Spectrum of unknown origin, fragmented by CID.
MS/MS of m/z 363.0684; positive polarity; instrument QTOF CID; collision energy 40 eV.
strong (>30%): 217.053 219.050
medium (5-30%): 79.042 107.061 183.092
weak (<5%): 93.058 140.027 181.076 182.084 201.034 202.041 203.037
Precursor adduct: [M+H]+. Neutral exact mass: 362.0604. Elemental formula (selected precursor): C16H16ClN4O2S+. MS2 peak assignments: 217.053 C12H10ClN2+, 183.092 C12H11N2+, 140.027 C7H7ClN+, 107.061 C6H7N2+, 79.042 C5H5N+. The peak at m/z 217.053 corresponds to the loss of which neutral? C4H6N2O2S. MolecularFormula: C16H15ClN4O2S. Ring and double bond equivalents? 11. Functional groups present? aniline nitrogen; sulfonamide; benzene ring; pyridine; pyrazole; aryl chloride. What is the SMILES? Cn1cc(S(=O)(=O)N(Cc2cccnc2)c2ccc(Cl)cc2)cn1. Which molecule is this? N-(4-chlorophenyl)-1-methyl-N-[(pyridin-3-yl)methyl]-1H-pyrazole-4-sulfonamide.
